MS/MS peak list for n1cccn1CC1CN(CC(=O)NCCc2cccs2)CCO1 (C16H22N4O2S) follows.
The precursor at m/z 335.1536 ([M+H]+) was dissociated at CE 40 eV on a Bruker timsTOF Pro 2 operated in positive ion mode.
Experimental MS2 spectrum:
- WEAK: 82.0653	81.0453	72.0444
- MEDIUM: 137.0716	125.0719	111.0270	107.0611	84.0811	70.0656
- STRONG: 180.1138	112.0764
